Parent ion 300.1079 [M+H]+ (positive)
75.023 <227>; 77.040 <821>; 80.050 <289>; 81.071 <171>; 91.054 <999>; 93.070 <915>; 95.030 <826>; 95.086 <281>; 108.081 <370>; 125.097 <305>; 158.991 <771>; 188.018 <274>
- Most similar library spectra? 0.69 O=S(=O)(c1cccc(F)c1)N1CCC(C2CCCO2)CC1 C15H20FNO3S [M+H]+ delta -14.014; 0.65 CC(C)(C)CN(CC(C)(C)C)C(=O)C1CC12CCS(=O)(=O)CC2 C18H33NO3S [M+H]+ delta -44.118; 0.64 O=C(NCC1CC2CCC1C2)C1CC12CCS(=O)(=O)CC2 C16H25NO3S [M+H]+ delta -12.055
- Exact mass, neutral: 299.0991
- Formulas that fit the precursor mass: C9H22ClN5S2 (+0.4 ppm), C12H12F3N5O (+4.1 ppm), C14H18FNO3S (+5.0 ppm), C12H20F3NS2 (+5.7 ppm); 33 CHNOPSFCl formulas within 10 ppm
- Identify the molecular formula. C14H18FNO3S
- Which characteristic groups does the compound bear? methoxy; sulfonamide; benzene ring; aryl fluoride
- Predicted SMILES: COC1CC(NS(=O)(=O)c2ccccc2F)C12CCC2
- MS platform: Bruker timsTOF Pro 2
- Energy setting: 20/40/60 eV combined
- Collision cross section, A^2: 160.7
